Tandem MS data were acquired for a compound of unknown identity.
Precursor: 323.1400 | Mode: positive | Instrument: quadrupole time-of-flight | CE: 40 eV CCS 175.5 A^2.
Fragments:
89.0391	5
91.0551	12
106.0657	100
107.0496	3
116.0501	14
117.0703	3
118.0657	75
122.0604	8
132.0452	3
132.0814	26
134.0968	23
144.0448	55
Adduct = [M+H]+
Formula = C19H18N2O3
Smiles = c1cccc2cc(C(=O)Nc3ccc(CC(C)C(=O)O)cc3)[nH]c12
